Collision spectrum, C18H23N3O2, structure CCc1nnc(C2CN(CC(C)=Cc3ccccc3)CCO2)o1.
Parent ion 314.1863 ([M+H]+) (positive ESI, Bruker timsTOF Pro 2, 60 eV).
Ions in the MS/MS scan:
strong (>30%): 91.0548
medium (5-30%): 115.0549 116.0625 128.0629 129.0703 131.0860
weak (<5%): 103.0549
Collision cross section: 180.4
